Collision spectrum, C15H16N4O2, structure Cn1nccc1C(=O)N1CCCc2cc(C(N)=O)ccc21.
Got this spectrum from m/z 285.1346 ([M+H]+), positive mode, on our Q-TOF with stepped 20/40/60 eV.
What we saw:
104.050 45 C7H6N+
109.040 930 C5H5N2O+
115.055 76 C9H7+
117.058 73 C8H7N+
118.065 52 C8H8N+
130.065 32 C9H8N+
132.045 192 C8H6NO+
132.081 114 C9H10N+
142.066 97 C10H8N+
147.055 35 C8H7N2O+
160.076 131 C10H10NO+
175.051 156 C9H7N2O2+
203.082 29 C11H11N2O2+
242.129 41 C14H16N3O+
268.109 999 C15H14N3O2+
285.135 453 C15H17N4O2+
